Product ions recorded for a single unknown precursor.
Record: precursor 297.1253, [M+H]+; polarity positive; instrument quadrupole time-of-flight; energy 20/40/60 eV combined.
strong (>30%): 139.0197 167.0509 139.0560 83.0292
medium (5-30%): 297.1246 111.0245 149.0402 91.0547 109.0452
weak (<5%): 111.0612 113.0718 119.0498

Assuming [M+H]+, what neutral mass results? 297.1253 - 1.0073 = 296.1180 Da.
Mass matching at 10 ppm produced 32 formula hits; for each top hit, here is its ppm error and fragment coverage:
C8H21N6O2PS -1.4 ppm, 97%
C14H17FN2O4 +2.7 ppm, 100%
C9H20N4O5S +8.7 ppm, 89%
The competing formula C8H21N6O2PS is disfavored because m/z 109.0452, explained by C14H17FN2O4 as C7H6F+, is not a subformula ion of it.
The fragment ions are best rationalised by C14H17FN2O4 (delta +2.7 ppm, RDBE 7).
Sub-formulas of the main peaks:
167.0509 C9H8FO2+, loss of C5H10N2O2
149.0402 C9H6FO+, loss of C5H12N2O3
139.0560 C8H8FO+, loss of C6H10N2O3
139.0197 C7H4FO2+, loss of C7H14N2O2
111.0245 C6H4FO+, loss of C8H14N2O3
91.0547 C7H7+, loss of C7H11FN2O4
83.0292 C5H4F+, loss of C9H14N2O4
Match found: C14H17FN2O4 / CCOc1c(F)cccc1C(=O)N1CCC(O)(C(N)=O)C1
